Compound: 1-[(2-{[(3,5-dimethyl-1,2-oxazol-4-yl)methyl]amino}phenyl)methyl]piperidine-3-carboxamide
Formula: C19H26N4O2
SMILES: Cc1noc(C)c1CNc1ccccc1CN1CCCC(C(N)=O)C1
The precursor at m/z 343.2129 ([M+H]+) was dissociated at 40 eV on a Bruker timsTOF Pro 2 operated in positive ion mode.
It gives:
(215.119,23) [C13H15N2O+],(173.108,19) [C11H13N2+],(132.081,25) [C9H10N+],(130.066,14) [C9H8N+],(129.103,36) [C6H13N2O+],(118.066,100) [C8H8N+],(112.076,19) [C6H10NO+],(91.055,22) [C7H7+]
CCS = 178.4
